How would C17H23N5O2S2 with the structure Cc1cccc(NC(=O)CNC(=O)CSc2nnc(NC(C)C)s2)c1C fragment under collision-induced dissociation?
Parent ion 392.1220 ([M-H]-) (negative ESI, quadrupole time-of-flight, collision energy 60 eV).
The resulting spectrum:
72.976 Th, 42 <C2HOS->
82.017 Th, 32
83.062 Th, 56
89.948 Th, 20
120.082 Th, 999 <C8H10N->
145.076 Th, 43 <C9H9N2->
159.093 Th, 203 <C10H11N2->
173.008 Th, 71
175.086 Th, 40
177.103 Th, 509 <C10H13N2O->
202.099 Th, 164
CCS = 196.8
